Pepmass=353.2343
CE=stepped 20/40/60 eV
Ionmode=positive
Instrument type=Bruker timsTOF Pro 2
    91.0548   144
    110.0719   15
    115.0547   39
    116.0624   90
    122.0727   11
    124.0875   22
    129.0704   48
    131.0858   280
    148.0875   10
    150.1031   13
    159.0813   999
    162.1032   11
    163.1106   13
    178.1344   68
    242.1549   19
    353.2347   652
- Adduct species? [M+H]+
- Molecule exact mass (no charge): 352.2263
- The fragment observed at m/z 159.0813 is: C11H11O+
- To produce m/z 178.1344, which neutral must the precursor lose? C11H13NO
- Formula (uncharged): C21H28N4O
- Substructure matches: amide, aniline nitrogen, benzene ring, piperidine, pyrazole
- Identify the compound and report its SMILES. Cc1cc(N2CCCC(NC(=O)c3ccc(C)c4c3CCC4)C2)n(C)n1
